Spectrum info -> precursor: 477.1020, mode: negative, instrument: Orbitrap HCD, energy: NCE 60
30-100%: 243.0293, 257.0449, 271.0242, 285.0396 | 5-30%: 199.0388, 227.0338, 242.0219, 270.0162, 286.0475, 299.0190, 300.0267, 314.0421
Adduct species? [M-H]-
Formulas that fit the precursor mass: C13H25Cl2FN8O4S (+2.6 ppm), C22H22O12 (-3.9 ppm), C14H23ClF4N8S2 (-4.0 ppm), C19H25ClFN2O7P (+4.4 ppm); 223 CHNOPSFCl formulas within 5 ppm
Deduce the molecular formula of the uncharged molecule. C22H22O12
Major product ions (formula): 285.0396 C15H9O6-, 271.0242 C14H7O6-, 257.0449 C14H9O5-
What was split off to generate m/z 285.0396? C7H12O6
Q: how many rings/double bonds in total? 12
What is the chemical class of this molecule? Phenylpropanoids and polyketides > Flavonoids > Flavonoid glycosides
NP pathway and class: Shikimates and Phenylpropanoids / Flavonoids
Translate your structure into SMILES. C1(O)C(Oc2c(-c3ccc(O)c(OC)c3)oc3cc(O)cc(O)c3c2=O)OC(CO)C(O)C1O
Record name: isorhamnetin-3-O-glucoside
Organisms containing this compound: Ginkgo biloba, Brassica rapa, Anthyllis onobrychoides, among others
